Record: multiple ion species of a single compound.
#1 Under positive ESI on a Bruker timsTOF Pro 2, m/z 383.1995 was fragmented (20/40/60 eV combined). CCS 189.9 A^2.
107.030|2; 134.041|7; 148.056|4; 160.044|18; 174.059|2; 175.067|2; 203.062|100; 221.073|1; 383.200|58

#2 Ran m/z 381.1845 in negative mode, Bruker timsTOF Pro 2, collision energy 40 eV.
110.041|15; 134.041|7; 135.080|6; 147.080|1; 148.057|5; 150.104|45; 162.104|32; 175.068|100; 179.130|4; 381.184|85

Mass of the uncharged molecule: 382.1922 from 383.1995 as [M+H]+; 382.1918 from 381.1845 as [M-H]-.
{"formula": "C20H23FN6O", "fragments": "from the [M+H]+ precursor, 203.062 C11H8FN2O+; 160.044 C9H5FN2+", "smiles": "CCc1nc(C2CCN(C(=O)c3cc(C)n(-c4ccc(F)cc4)n3)CC2)n[nH]1"}
